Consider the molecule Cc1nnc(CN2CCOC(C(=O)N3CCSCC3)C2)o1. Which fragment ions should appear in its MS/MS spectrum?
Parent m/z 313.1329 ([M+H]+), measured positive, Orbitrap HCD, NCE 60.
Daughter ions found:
229.100[80](C10H17N2O2S+) 174.058[15](C7H12NO2S+) 158.063[40](C7H12NOS+) 150.066[2](C7H8N3O+) 130.032[19](C5H8NOS+) 126.055[16](C6H8NO2+) 116.053[69](C5H10NS+) 104.053[60](C4H10NS+) 102.037[24](C4H8NS+) 100.075[100](C5H10NO+) 98.060[31](C5H8NO+) 88.021[8](C3H6NS+) 87.026[4](C4H7S+) 80.049[4](C5H6N+) 72.081[5](C4H10N+) 72.044[5](C3H6NO+) 70.065[12](C4H8N+) 55.018[21](C3H3O+)
